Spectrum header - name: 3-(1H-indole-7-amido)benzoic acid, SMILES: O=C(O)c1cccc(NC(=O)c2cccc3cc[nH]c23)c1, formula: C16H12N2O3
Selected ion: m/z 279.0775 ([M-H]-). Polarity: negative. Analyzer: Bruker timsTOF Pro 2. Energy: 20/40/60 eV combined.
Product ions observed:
MZ <- c(92.0510, 116.0503, 192.0816, 235.0878, 279.0781)
rel_int <- c(5, 54, 3, 100, 67)
annotation <- c("C6H6N-", "C8H6N-", NA, "C15H11N2O-", "C16H11N2O3-")
CCS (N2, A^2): 163.1
